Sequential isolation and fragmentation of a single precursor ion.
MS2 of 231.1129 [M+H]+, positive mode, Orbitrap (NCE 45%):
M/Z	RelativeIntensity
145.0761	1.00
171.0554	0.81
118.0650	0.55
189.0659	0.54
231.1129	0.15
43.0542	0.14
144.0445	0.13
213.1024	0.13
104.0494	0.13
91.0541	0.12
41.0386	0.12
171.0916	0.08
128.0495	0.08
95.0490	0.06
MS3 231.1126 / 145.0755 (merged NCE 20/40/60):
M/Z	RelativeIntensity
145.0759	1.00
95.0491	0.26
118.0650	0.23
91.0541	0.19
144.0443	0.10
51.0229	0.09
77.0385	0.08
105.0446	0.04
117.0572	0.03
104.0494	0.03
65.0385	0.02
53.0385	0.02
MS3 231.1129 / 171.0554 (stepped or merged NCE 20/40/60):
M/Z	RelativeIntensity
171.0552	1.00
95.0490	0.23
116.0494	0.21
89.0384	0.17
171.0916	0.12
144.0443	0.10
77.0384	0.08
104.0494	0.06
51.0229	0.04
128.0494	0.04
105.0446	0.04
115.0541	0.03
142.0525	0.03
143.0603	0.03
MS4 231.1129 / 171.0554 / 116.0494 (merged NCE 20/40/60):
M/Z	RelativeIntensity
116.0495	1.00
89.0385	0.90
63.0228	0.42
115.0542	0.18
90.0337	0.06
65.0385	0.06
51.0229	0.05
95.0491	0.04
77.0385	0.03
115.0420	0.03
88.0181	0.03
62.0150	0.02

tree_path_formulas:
C13H15N2O2+, minus C4H6O2 gives C9H9N2+
C13H15N2O2+, minus C3H8O gives C10H7N2O+, minus C2HNO gives C8H6N+
Question: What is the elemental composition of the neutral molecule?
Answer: C13H14N2O2
Question: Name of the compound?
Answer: 1-phenyl-3-(propan-2-yl)-1H-pyrazole-4-carboxylic acid
Question: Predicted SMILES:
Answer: CC(C)c1nn(-c2ccccc2)cc1C(=O)O
